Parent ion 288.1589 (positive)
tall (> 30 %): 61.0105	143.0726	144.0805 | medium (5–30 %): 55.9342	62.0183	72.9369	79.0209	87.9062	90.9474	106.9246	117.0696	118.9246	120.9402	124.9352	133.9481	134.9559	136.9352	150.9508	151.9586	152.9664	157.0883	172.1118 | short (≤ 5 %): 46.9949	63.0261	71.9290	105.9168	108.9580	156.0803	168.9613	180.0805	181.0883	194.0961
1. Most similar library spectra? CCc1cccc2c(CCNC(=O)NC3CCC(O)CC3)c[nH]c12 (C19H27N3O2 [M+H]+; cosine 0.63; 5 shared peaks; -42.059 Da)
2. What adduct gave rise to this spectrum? [M+H]+
3. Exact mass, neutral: 287.1521
4. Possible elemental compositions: C12H22ClN5O (+1.2 ppm), C17H21NO3 (-1.8 ppm), C12H21F4NO2 (+2.7 ppm); 10 CHNOPSFCl formulas within 5 ppm
5. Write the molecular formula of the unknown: C17H21NO3
6. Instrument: Orbitrap ID-X
7. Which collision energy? NCE 60
